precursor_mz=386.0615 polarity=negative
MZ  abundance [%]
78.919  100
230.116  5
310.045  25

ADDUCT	[M+HCOO]-
NEUTRAL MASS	341.0627
FORMULA	C15H20BrNO3
SMILES	O=C(CC1CCOCC1)NC(CO)c1cccc(Br)c1
INSTRUMENT	Bruker timsTOF Pro 2
COLLISION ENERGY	40 eV
CCS	184.0
